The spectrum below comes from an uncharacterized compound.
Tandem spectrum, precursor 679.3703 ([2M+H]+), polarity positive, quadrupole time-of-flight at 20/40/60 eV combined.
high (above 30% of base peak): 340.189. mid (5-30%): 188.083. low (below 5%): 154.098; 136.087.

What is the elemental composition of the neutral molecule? C17H21N7O
What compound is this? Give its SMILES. Cc1nnc2n1CC(NC(=O)c1cnc3c(cnn3C(C)C)c1)CC2
